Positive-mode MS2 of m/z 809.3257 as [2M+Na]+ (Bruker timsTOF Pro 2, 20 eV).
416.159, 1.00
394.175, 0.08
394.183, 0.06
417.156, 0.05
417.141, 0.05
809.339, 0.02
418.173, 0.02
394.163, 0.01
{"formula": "C22H23N3O4"}
